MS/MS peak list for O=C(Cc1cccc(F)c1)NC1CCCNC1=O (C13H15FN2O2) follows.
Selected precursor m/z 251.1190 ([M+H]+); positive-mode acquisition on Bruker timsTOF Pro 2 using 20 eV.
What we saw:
strong (>30%): 115.0873
medium (5-30%): 70.0659 109.0452 205.1148 233.1088 251.1202
weak (<5%): 98.0601 99.0685
